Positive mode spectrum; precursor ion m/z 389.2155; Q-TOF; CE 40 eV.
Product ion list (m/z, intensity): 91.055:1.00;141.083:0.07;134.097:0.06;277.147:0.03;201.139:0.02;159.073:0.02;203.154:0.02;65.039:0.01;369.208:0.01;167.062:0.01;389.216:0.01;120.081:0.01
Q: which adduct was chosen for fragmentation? [M+H]+. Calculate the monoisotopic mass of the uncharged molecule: 388.2075. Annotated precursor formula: C21H27F2N4O+. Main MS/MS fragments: 277.147 C14H18FN4O+; 141.083 C7H10FN2+; 134.097 C9H12N+; 91.055 C7H7+. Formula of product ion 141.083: C7H10FN2+. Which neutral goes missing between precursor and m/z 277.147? C7H9F. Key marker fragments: 91.055 = benzyl/tropylium. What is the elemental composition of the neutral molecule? C21H26F2N4O. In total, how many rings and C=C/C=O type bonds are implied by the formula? 10. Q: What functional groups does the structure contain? amide, tertiary amine, benzene ring, pyrrolidine, pyrazole. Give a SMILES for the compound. C1C2CN(C(=O)Cc3c(C)nn(C(F)F)c3C)CC2CN1Cc1ccccc1.
